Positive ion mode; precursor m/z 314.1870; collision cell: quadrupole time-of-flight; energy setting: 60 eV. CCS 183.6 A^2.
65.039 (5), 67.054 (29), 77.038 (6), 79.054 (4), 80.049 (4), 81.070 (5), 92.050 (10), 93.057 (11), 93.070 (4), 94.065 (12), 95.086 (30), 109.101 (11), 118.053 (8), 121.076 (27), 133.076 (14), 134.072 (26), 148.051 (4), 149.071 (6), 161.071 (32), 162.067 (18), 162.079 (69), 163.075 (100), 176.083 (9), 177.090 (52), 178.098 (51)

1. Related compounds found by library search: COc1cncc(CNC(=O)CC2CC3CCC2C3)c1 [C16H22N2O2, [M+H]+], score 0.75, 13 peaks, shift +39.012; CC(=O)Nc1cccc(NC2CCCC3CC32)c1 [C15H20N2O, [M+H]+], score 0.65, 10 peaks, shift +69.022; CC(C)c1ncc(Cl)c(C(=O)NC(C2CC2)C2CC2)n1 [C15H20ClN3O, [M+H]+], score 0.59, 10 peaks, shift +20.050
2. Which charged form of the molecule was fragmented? [M+H]+
3. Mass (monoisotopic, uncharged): 313.1790
4. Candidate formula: C18H23N3O2
5. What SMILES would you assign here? Cn1c(=O)n(C)c2cc(NC(=O)CC3CC4CCC3C4)ccc21
